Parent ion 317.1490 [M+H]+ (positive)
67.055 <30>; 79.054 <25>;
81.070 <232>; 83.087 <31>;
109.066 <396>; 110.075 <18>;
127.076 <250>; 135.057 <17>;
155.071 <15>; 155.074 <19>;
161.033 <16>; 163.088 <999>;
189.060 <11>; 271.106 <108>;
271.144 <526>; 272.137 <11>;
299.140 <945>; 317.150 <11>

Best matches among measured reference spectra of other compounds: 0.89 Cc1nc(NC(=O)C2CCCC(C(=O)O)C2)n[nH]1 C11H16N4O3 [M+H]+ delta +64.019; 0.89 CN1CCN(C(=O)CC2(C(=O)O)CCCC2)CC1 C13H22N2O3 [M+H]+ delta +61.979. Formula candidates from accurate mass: C17H20N2O4 (-1.8 ppm), C7H22Cl2N10 (+3.6 ppm), C20H19F3 (-6.8 ppm), C13H24N4OS2 (+8.1 ppm); 46 CHNOPSFCl formulas within 10 ppm. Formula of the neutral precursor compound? C17H20N2O4. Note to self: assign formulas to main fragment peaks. 299.140 C17H19N2O3+, 271.144 C16H19N2O2+, 163.088 C9H11N2O+, 127.076 C7H11O2+, 109.066 C7H9O+. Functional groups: carboxylic acid; amide; nitrile; benzene ring. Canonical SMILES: CCOc1ccc(C#N)cc1NC(=O)CC1(C(=O)O)CCCC1. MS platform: Bruker timsTOF Pro 2. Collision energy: 20 eV. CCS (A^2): 181.1.
